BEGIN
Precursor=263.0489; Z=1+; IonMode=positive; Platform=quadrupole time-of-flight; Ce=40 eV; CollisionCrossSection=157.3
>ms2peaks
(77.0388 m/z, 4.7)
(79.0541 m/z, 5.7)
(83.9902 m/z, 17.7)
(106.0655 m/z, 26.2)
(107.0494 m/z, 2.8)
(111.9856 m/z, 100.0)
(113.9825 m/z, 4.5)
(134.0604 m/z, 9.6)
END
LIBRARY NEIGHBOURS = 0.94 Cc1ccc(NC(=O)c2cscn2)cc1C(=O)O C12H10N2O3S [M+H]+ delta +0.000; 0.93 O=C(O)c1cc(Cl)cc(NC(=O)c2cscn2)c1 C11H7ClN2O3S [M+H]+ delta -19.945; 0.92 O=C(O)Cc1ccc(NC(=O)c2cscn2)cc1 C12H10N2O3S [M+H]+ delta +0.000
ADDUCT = [M+H]+
NEUTRAL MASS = 262.0412
CANDIDATE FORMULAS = C10H4F2N6O (+0.6 ppm), C12H10N2O3S (+1.6 ppm), C7H5F3N6O2 (-3.8 ppm), C13H3FN6 (+5.0 ppm), C11H15ClO3S (-5.4 ppm); 45 CHNOPSFCl formulas within 10 ppm
FORMULA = C12H10N2O3S
FRAGMENTS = 134.0604 C8H8NO+; 111.9856 C4H2NOS+; 106.0655 C7H8N+; 83.9902 C3H2NS+; 79.0541 C6H7+; 77.0388 C6H5+
GROUPS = carboxylic acid, amide, benzene ring, thiazole
SMILES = Cc1ccc(C(=O)O)cc1NC(=O)c1cscn1
